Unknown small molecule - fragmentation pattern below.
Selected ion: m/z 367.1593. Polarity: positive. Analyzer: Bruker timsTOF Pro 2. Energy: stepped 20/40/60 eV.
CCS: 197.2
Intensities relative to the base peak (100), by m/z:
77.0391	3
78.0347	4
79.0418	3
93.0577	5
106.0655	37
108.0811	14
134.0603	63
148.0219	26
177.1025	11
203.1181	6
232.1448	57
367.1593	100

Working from [M+H]+: M = 367.1593 - 1.0073 = 366.1520 Da.
Of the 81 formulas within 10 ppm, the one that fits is C20H22N4OS (+1.6 ppm, RDBE 12).
Peak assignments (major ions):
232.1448 C13H18N3O+, loss of C7H5NS
203.1181 C12H15N2O+, loss of C8H8N2S
177.1025 C10H13N2O+, loss of C10H10N2S
148.0219 C8H6NS+, loss of C12H17N3O
134.0603 C8H8NO+, loss of C12H15N3S
108.0811 C7H10N+, loss of C13H13N3OS
106.0655 C7H8N+, loss of C13H15N3OS
Which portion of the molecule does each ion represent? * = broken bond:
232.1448 *CN1CCN(C(=O)c2ccncc2CC)CC1
203.1181 *CCN(CC*)C(=O)c1ccncc1CC
148.0219 *Cc1nc2ccccc2s1
134.0603 *C(=O)c1ccncc1CC
Annotation: CCc1cnccc1C(=O)N1CCN(Cc2nc3ccccc3s2)CC1, C20H22N4OS
